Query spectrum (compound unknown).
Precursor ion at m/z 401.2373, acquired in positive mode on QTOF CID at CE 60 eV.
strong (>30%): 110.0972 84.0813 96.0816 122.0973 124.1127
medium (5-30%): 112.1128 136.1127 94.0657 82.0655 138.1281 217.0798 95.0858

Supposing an [M+H]+ ion, M works out to 401.2373 - 1.0073 = 400.2300 Da.
With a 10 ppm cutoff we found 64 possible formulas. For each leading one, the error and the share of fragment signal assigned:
C22H32N4OS +0.9 ppm, 100%
C14H28N10O4 +1.3 ppm, 100%
C19H30F2N4O3 +3.6 ppm, 100%
While C22H32N4OS and C14H28N10O4 explain an equal share of the peaks, the assignment goes to C22H32N4OS (+0.9 ppm, RDBE 9).
Here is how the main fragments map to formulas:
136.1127 C9H14N+, loss of C13H19N3OS
124.1127 C8H14N+, loss of C14H19N3OS
122.0973 C8H12N+, loss of C14H21N3OS
112.1128 C7H14N+, loss of C15H19N3OS
110.0972 C7H12N+, loss of C15H21N3OS
96.0816 C6H10N+, loss of C16H23N3OS
94.0657 C6H8N+, loss of C16H25N3OS
84.0813 C5H10N+, loss of C17H23N3OS; tetrahydropyridinium (piperidine type)
82.0655 C5H8N+, loss of C17H25N3OS
Spectrum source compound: CN1CCC2C(CCCN2CCC(=O)Nc2sc3c(c2C#N)CCCCC3)C1, C22H32N4OS.
